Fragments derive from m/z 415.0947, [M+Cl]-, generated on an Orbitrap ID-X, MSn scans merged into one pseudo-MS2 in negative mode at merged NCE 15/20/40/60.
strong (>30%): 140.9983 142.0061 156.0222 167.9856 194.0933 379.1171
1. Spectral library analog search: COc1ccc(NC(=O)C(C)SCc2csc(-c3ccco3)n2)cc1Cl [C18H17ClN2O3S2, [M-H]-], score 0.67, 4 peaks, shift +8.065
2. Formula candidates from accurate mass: C9H23Cl2FN8O3 (-0.3 ppm), C17H21ClN4O4 (+0.4 ppm), C18H16F4N4O (-1.9 ppm), C15H25FN2O4S2 (+3.5 ppm), C13H27F2O6PS (+5.0 ppm); 69 CHNOPSFCl formulas within 5 ppm
3. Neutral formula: C17H21ClN4O4
4. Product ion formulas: 379.1171 C17H20ClN4O4-; 194.0933 C9H12N3O2-; 142.0061 C6H5ClNO-
5. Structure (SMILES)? C(=O)(CN1CCC2(CC1)NC(=O)N(C)C2=O)Nc1cc(Cl)ccc1OC
